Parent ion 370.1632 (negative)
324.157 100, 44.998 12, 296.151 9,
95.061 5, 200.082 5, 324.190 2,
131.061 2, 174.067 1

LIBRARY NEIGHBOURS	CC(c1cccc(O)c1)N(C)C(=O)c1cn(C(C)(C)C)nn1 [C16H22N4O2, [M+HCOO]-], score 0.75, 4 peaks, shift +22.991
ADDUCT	[M+HCOO]-
CANDIDATE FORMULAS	C16H19N7O (-0.3 ppm), C13H28NO6P (-1.3 ppm), C15H23N3O5 (+3.8 ppm); 17 CHNOPSFCl formulas within 5 ppm
FORMULA	C16H19N7O
FRAGMENTS	324.157 C16H18N7O-, 95.061 C5H7N2-
NAME	EiM08-40251
SMILES	Cc1cc(C)n(CCNC(=O)c2ccc(C)c(-n3cnnn3)c2)n1
INSTRUMENT	Orbitrap ID-X
COLLISION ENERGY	20% (normalized)
